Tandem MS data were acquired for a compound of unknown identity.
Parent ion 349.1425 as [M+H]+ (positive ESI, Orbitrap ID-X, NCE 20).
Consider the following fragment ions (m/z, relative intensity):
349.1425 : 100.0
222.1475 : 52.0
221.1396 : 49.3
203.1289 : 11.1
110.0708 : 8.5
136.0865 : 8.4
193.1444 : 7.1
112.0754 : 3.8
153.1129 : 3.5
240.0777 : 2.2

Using [M+H]+, the arithmetic 349.1425 - 1.0073 gives 348.1352 Da for M.
41 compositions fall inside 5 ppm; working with C17H21ClN4O2 (-0.2 ppm; RDBE 9).
Fragment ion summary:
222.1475 C11H18N4O+, loss of C6H4ClO
221.1396 C11H17N4O+, loss of C6H5ClO
203.1289 C11H15N4+, loss of C6H7ClO2
193.1444 C10H17N4+, loss of C7H5ClO2
136.0865 C7H10N3+, loss of C10H12ClNO2
112.0754 C6H10NO+, loss of C11H12ClN3O
110.0708 C5H8N3+, loss of C12H14ClNO2
Cleavage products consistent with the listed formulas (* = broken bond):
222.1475 *C(C)(C)C(=O)NCCNc1ccc(C)nn1
221.1396 *C(C)(C)C(=O)NCCNc1ccc(C)nn1
136.0865 *CCNc1ccc(C)nn1
112.0754 *CCNC(=O)C(*)(C)C
Structure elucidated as Cc1ccc(NCCNC(=O)C(C)(C)Oc2ccc(Cl)cc2)nn1; its formula is C17H21ClN4O2.
